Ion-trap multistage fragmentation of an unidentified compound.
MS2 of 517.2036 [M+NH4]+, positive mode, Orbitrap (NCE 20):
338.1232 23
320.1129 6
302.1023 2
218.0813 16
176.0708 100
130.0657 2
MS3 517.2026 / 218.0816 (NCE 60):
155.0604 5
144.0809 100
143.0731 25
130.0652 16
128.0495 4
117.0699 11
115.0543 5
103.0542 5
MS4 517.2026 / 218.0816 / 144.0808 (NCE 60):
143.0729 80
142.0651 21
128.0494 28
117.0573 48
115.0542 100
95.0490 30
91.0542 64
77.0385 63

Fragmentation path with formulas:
C22H33N2O12+, minus C10H21NO9 gives C12H12NO3+, minus C2H2O3 gives C10H10N+
FORMULA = C22H29NO12
SMILES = O=C(O)Cc1cn(C2OC(CO)C(O)C(O)C2OC2OC(CO)C(O)C(O)C2O)c2ccccc12
